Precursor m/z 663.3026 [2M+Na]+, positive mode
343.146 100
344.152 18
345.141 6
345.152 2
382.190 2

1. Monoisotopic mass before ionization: 320.1558
2. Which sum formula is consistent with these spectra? C17H24N2O2S
3. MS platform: Bruker timsTOF Pro 2
4. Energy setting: 20 eV
5. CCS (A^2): 251.8
